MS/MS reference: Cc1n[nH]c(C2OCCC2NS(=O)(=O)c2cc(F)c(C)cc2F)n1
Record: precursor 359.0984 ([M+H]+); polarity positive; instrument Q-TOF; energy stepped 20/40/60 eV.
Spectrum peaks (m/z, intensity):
> 97.0640 13,
> 124.0875 25 "C6H10N3+",
> 127.0360 8 "C7H5F2+",
> 138.0904 13,
> 149.0827 26 "C7H9N4+",
> 150.0897 13,
> 152.0825 12,
> 359.0992 100 "C14H17F2N4O3S+"
CCS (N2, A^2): 175.1
